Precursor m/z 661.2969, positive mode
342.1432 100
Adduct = [2M+Na]+
Neutral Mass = 319.1532
Formula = C16H21N3O4
Fragments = 342.1432 C16H21N3NaO4+
Instrument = Bruker timsTOF Pro 2
Collision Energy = 20 eV
Ccs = 244.5
